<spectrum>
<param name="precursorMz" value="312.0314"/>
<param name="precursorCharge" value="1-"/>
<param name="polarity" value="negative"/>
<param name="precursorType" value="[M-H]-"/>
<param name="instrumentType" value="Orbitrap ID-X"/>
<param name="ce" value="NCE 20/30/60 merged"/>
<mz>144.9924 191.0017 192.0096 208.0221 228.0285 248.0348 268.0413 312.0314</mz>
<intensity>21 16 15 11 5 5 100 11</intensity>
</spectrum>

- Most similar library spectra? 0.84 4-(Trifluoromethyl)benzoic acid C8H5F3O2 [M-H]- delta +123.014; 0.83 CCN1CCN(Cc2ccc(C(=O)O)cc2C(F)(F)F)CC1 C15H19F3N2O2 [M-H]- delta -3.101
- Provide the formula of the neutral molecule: C14H10F3NO2S
- Precursor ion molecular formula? C14H9F3NO2S-
- How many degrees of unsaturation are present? 9
- Which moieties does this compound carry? carboxylic acid, aniline nitrogen, benzene ring, trifluoromethyl
- Tentative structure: Nc1cc(C(F)(F)F)ccc1Sc1ccccc1C(=O)O
